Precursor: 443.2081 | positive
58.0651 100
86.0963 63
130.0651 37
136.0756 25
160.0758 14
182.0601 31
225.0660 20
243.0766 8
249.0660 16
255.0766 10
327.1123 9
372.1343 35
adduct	[M+H]+
neutral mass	442.2005
candidate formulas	C18H28ClFN8O2 (+0.1 ppm), C26H26N4O3 (+0.8 ppm), C16H32F5N2O4P (-2.6 ppm), C20H37Cl2FN2OS (+4.6 ppm); 79 CHNOPSFCl formulas within 5 ppm
formula	C26H26N4O3
class	Organoheterocyclic compounds > Indoles and derivatives > N-alkylindoles
name	3-[1-[3-(Dimethylamino)propyl]-5-methoxy-1H-indol-3-yl]-4-(1H-indol-3-yl)-1H-pyrrole-2,5-dione
smiles	COc1ccc2c(c1)c(C1=C(c3c[nH]c4ccccc34)C(=O)NC1=O)cn2CCCN(C)C
instrument	Orbitrap ID-X
collision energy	NCE 45%
